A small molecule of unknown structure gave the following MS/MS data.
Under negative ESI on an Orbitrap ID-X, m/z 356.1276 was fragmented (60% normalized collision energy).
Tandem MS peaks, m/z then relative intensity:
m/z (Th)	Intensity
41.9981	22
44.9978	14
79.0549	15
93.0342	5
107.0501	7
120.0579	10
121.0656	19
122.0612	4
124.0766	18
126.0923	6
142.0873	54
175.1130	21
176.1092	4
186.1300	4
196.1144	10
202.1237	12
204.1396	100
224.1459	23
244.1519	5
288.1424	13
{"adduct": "[M+Cl]-", "formula": "C17H23NO5", "groups": "amide; methoxy; benzene ring", "smiles": "COc1cc(C(=O)NC2CCOC(C)(C)C2)cc2c1OCCO2"}
